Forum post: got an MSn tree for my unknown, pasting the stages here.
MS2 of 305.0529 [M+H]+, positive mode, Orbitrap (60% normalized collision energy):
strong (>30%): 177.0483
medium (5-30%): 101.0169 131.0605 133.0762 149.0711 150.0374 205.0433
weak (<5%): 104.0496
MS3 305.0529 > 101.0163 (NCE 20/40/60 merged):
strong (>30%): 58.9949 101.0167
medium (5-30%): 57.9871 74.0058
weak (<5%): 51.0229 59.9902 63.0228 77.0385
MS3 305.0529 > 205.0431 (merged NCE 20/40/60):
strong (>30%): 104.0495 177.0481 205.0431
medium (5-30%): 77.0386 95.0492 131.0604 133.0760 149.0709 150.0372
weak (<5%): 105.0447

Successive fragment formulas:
C13H13N4OS2+ -(C10H8N2OS)-> C3H5N2S+
C13H13N4OS2+ -(C3H4N2S)-> C10H9N2OS+
FORMULA	C13H12N4OS2
SMILES	Cc1cc(C)c(C#N)c(SCC(=O)Nc2nccs2)n1
